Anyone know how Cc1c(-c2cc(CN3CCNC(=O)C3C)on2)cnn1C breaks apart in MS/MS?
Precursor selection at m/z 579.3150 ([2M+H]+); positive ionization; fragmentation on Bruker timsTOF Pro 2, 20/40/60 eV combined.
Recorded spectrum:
m/e: 99.093 127.088 176.083 193.111 202.096 219.125 262.165 290.162
Abund: 4 7 5 4 2 12 28 100
assignment: [C5H11N2+] [C6H11N2O+] [C9H10N3O+] - [C11H12N3O+] [C11H15N4O+] [C13H20N5O+] [C14H20N5O2+]
Collision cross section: 228.2
